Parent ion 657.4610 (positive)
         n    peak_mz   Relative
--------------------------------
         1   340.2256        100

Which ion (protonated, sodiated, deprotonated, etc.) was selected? [2M+Na]+
Monoisotopic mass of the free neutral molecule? 317.2355
So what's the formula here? C20H31NO2
Interpreted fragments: 340.2256 C20H31NNaO2+
MS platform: Bruker timsTOF Pro 2
Energy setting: 40 eV
CCS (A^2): 259.3
